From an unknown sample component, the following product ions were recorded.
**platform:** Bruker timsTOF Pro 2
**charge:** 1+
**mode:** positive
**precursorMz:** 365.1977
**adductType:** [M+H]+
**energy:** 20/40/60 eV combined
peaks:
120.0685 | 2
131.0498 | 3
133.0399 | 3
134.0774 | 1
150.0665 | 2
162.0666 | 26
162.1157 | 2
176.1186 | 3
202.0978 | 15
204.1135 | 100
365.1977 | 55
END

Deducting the [M+H]+ adduct from the precursor gives 365.1977 - 1.0073 = 364.1904 Da.
Of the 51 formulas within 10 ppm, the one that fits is C21H24N4O2 (+1.4 ppm, RDBE 12).
Major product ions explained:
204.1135 C11H14N3O+, loss of C10H11NO
202.0978 C11H12N3O+, loss of C10H13NO
162.0666 C8H8N3O+, loss of C13H17NO
Spectrum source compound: N(C)(Cc1cc2ccccc2o1)C(=O)NCc1ccnc(N2CCCC2)c1, C21H24N4O2.
